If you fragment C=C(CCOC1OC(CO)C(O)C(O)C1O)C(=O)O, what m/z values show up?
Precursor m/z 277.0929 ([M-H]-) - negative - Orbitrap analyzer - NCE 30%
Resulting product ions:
- +++ [over 30%]: 89.024 [C3H5O3-]	71.014 [C3H3O2-]	59.014 [C2H3O2-]
- ++ [5 to 30%]: 119.035 [C4H7O4-]	113.024 [C5H5O3-]	101.024 [C4H5O3-]	97.029 [C5H5O2-]	85.029 [C4H5O2-]	44.998 [CHO2-]
- + [up to 5%]: 95.014 [C5H3O2-]
